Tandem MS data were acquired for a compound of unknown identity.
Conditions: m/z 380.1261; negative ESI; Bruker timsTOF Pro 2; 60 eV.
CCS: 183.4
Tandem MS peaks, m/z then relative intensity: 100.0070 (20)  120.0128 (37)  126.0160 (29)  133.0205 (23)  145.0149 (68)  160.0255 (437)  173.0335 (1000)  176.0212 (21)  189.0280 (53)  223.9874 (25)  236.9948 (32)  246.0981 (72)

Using [M-H]-, the arithmetic 380.1261 + 1.0073 gives 381.1334 Da for M.
Of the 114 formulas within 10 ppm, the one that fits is C15H22F3N3O3S (-0.1 ppm, RDBE 5).
Product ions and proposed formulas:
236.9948 C7H4F3N2O2S-, loss of C8H17NO
173.0335 C7H4F3N2-, loss of C8H17NO3S
120.0128 C3H6NO2S-, loss of C12H15F3N2O
Substructures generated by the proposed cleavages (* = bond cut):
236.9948 *CNc1ncc(S(*)(=O)=O)cc1C(F)(F)F
173.0335 *CNc1ncc(*)cc1C(F)(F)F
In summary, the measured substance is FC(F)(F)c1cc(S(=O)(=O)N2CCCC2)cnc1NCC(C)(C)CO, of composition C15H22F3N3O3S.
